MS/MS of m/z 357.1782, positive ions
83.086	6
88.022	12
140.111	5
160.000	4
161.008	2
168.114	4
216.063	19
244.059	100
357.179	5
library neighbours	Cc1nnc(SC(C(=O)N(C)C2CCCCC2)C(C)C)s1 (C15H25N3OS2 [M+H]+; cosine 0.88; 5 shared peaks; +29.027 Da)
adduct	[M+H]+
neutral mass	356.1705
candidate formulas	C16H28N4OS2 (+1.3 ppm), C20H27ClF2O (-2.6 ppm), C17H31Cl2FO2 (+6.8 ppm); 56 CHNOPSFCl formulas within 10 ppm
formula	C16H28N4OS2
smiles	CC(C)C(Sc1nnc(N(C)C)s1)C(=O)N(C)C1CCCCC1
instrument	Bruker timsTOF Pro 2
collision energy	20/40/60 eV combined
ccs	187.0
